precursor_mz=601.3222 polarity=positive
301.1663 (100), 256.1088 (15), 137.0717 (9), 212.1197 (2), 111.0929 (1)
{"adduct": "[2M+H]+", "neutral_mass": "300.1586", "formula": "C16H20N4O2", "smiles": "Cc1nn(C)c(C)c1C(=O)Nc1ccc(C(=O)N(C)C)cc1", "instrument": "Bruker timsTOF Pro 2", "collision_energy": "40 eV", "ccs": "242.7"}
